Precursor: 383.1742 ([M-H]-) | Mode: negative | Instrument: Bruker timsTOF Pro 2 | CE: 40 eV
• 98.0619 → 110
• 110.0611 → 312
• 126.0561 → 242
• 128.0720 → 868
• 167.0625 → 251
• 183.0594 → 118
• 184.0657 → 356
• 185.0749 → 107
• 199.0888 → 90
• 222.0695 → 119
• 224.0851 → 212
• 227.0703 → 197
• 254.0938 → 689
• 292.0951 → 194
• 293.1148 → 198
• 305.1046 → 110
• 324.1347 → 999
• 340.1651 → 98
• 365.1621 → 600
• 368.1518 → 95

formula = C20H24N4O4
fragments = 365.1621 C20H21N4O3-; 324.1347 C18H18N3O3-; 254.0938 C14H12N3O2-; 184.0657 C11H8N2O-; 167.0625 C11H7N2-; 128.0720 C6H10NO2-; 126.0561 C6H8NO2-; 110.0611 C6H8NO-
rdbe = 11
smiles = C1CC(CNC(=O)c2cccnc2Nc2ccccc2OC)(C(N)=O)CCO1
